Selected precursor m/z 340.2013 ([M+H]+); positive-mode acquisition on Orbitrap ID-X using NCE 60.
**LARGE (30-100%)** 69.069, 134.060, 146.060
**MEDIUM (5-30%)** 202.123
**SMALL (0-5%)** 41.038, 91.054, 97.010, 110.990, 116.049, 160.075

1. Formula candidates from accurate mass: C15H26ClN7 (+0.6 ppm), C20H25N3O2 (-1.9 ppm), C11H27FN7O2P (-2.3 ppm), C14H31Cl2N5 (-4.8 ppm); 14 CHNOPSFCl formulas within 5 ppm
2. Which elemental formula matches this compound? C20H25N3O2
3. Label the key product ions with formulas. 202.123 C13H16NO+, 160.075 C10H10NO+, 146.060 C9H8NO+, 134.060 C8H8NO+, 69.069 C5H9+, 41.038 C3H5+
4. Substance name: 3-methyl-2-(1-oxo-1,3-dihydro-2H-isoindol-2-yl)-N-[2-(1H-pyrrol-1-yl)ethyl]pentanamide
5. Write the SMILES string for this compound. CCC(C)C(C(=O)NCCn1cccc1)N1Cc2ccccc2C1=O
